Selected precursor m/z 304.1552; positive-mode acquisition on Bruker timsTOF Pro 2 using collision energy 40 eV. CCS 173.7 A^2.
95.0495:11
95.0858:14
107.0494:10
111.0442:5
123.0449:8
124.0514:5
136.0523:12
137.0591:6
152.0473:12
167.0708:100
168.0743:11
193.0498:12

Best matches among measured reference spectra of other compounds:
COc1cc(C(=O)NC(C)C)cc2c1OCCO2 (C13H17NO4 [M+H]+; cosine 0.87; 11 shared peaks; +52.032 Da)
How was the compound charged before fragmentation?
[M+H]+
Q: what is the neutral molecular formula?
C17H21NO4
Major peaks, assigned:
193.0498 C10H9O4+; 167.0708 C9H11O3+; 137.0591 C8H9O2+; 136.0523 C8H8O2+; 123.0449 C7H7O2+; 107.0494 C7H7O+; 95.0858 C7H11+; 95.0495 C6H7O+
Determine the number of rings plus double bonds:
8
What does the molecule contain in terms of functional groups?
amide, methoxy, benzene ring
Tentative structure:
C1CC=CCC1(C)NC(=O)c1cc(OC)c2c(c1)OCCO2
